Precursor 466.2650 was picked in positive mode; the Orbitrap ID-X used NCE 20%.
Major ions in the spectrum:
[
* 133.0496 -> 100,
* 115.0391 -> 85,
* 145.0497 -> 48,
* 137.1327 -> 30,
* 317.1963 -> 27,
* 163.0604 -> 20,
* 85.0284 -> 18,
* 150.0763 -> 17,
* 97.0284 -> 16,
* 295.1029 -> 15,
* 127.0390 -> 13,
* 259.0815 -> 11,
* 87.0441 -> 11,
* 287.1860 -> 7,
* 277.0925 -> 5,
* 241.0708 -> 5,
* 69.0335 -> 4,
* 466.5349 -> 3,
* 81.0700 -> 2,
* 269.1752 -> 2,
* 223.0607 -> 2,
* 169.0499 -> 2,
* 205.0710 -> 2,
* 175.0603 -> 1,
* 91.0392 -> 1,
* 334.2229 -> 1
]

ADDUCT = [M+NH4]+
NEUTRAL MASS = 448.2308
FORMULA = C21H36O10
CLASS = Lipids and lipid-like molecules > Prenol lipids > Terpene glycosides
GROUPS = alcohol; glycoside
SMILES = C1(O)(CO)COC(OCC2OC(OCC3CCC4CC3C4(C)C)C(O)C(O)C2O)C1O
